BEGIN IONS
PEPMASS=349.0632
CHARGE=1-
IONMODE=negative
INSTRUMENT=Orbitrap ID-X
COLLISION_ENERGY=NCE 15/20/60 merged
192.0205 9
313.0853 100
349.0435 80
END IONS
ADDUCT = [M+Cl]-
FORMULA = C16H15ClN4O
SMILES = COC(CNc1ncnc2ncccc12)c1ccccc1Cl
NAME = N-[2-(2-Chlorophenyl)-2-methoxyethyl]pyrido[2,3-d]pyrimidin-4-amine
